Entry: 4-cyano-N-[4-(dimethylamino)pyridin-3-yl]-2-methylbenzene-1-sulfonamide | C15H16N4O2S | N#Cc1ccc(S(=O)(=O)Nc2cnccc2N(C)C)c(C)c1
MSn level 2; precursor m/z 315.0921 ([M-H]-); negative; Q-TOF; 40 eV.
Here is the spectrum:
63.9630 2 O2S-
116.0510 61 C8H6N-
118.0397 2 C6H4N3-
131.0376 17
132.0455 43
132.9989 2 C7H3NS-
134.0069 25 C7H4NS-
136.0892 3 C7H10N3-
162.0019 100 C8H4NOS-
180.0133 31 C8H6NO2S-
206.0610 2
206.0718 14
235.0986 10
235.1026 2
251.1308 18
315.0922 8 C15H15N4O2S-
